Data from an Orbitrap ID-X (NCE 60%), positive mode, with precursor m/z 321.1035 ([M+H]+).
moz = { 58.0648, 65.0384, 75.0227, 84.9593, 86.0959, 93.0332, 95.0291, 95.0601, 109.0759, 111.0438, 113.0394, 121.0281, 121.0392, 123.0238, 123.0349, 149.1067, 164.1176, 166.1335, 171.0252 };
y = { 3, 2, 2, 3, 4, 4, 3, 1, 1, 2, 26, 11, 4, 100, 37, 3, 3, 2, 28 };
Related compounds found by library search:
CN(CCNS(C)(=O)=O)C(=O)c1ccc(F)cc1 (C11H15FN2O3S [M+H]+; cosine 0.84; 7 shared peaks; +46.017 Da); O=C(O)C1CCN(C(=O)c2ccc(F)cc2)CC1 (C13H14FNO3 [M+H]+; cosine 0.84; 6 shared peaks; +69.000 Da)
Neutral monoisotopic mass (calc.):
320.0972
Possible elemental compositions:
C13H19Cl2FN4 (-2.7 ppm), C16H14F2N2O3 (-3.2 ppm), C7H16F3N6O3P (-3.5 ppm); 37 CHNOPSFCl formulas within 5 ppm
Give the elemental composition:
C16H14F2N2O3
What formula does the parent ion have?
C16H15F2N2O3+
Major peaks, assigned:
171.0252 C8H5F2O2+, 123.0238 C7H4FO+, 121.0392 C6H5N2O+, 121.0281 C7H5O2+, 93.0332 C6H5O+
So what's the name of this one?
1-[2-(difluoromethoxy)benzoyl]-3-methyl-1H,2H,3H-pyrido[2,3-b][1,4]oxazine
Annotated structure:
CC1CN(C(=O)c2ccccc2OC(F)F)c2cccnc2O1
